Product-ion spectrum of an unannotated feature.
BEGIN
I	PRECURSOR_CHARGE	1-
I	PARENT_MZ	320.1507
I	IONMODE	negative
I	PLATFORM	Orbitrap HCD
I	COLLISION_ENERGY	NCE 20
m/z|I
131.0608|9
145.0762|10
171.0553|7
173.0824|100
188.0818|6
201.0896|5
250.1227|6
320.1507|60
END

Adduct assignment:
[M-H]-
How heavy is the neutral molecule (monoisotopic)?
321.1590
What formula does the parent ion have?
C18H18N5O-
Fragment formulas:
188.0818 C10H10N3O-; 173.0824 C9H9N4-; 171.0553 C10H7N2O-
The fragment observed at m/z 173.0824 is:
C9H9N4-
Precursor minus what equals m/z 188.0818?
C8H8N2
Formula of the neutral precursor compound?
C18H19N5O
IHD?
12
Detected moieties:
amide, benzene ring
Top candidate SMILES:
Cc1ccc(NC(=O)c2nnn(Cc3ccccc3)c2N)cc1C
